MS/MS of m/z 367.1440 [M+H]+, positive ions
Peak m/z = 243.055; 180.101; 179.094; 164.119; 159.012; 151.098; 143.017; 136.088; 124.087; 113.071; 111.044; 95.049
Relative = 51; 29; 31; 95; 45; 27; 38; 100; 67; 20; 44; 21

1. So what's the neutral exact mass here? 366.1362
2. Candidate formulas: C16H22N4O4S (+1.5 ppm), C9H19F5N8S (-1.7 ppm), C15H27ClN2O4S (-3.5 ppm), C12H26F3N2O3PS (+3.7 ppm), C10H25Cl2FN6O3 (+4.9 ppm); 94 CHNOPSFCl formulas within 10 ppm
3. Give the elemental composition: C16H22N4O4S
4. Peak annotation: 243.055 C8H11N4O3S+, 179.094 C8H11N4O+, 164.119 C9H14N3+, 159.012 C6H7O3S+, 151.098 C7H11N4+, 143.017 C6H7O2S+, 136.088 C7H10N3+, 124.087 C6H10N3+
5. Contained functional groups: lactam; sulfonamide; furan; pyrazole
6. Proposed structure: CCn1nccc1N1CCCC(NS(=O)(=O)c2cc(C)oc2C)C1=O
7. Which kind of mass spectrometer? Bruker timsTOF Pro 2
8. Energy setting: 40 eV
9. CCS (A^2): 184.7
